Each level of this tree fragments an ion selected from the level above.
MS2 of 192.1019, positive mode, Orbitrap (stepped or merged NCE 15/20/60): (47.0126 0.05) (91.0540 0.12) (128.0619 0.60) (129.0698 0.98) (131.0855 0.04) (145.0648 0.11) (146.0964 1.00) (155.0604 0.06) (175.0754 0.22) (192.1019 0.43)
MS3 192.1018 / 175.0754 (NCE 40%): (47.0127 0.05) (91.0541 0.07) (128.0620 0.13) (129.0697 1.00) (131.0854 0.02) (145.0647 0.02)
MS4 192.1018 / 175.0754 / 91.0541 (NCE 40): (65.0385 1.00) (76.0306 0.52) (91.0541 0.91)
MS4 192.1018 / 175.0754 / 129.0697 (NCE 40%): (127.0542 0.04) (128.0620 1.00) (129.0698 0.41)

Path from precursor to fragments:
C11H14NO2+, minus H3N gives C11H11O2+, minus C4H4O2 gives C7H7+
C11H14NO2+, minus H3N gives C11H11O2+, minus CH2O2 gives C10H9+
Give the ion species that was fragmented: [M+H]+
Formula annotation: C11H13NO2
Predicted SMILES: NC1(C(=O)O)CCc2ccccc2C1
